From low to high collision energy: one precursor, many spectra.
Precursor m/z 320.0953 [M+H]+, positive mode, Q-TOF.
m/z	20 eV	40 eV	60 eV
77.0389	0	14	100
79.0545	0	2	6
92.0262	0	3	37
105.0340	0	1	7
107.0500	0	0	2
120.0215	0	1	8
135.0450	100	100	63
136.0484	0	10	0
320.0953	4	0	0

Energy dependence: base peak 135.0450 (C8H7O2+) at low CE -> 77.0389 (C6H5+) at high CE.
Q: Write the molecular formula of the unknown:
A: C16H17NO4S
Q: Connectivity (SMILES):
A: c1ccc(S(=O)(=O)CCNC(=O)c2ccccc2OC)cc1
